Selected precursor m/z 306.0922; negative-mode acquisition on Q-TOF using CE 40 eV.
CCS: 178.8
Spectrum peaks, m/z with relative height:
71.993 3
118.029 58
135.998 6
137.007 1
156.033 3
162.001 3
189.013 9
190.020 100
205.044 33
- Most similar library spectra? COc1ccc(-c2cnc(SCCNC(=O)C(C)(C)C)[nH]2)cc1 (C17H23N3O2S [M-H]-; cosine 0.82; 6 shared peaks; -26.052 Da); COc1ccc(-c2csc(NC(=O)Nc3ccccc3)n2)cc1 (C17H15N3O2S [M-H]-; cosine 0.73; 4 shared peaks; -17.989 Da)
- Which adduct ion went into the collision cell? [M-H]-
- Candidate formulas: C14H17N3O3S (+1.3 ppm), C13H19ClFNO4 (+2.6 ppm), C11H15F6NO2 (-4.0 ppm); 46 CHNOPSFCl formulas within 10 ppm
- Neutral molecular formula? C14H17N3O3S
- Which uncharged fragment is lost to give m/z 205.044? C4H7NO2
- Calc. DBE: 8
- Annotation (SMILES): COc1ccc(-c2csc(NC(=O)NC(C)CO)n2)cc1
